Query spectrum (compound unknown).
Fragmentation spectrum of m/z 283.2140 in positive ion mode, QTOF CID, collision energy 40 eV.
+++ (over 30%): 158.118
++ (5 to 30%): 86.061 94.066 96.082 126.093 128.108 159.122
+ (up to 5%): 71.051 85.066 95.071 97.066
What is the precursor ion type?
[M+H]+
Which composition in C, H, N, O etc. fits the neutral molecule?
C14H26N4O2
Which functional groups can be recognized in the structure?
methoxy, tertiary amine, pyrrolidine
Please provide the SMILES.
CCCn1c(C)nnc1CN1CC(OC)CC1COC
